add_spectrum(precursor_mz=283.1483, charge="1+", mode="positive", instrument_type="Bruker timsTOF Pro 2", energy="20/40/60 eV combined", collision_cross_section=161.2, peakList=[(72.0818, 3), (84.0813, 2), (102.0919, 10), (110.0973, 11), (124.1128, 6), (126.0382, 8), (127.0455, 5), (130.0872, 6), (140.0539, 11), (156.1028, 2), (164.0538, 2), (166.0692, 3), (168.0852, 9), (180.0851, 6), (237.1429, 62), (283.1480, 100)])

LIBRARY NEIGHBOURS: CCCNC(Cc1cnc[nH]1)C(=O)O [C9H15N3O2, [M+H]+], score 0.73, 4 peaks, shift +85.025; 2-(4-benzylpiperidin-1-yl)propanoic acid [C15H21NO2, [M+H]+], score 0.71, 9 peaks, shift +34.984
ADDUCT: [M+H]+
FORMULA: C14H22N2O2S
SMILES: CCC(C(=O)O)N1CCCC(c2nc(C)c(C)s2)C1
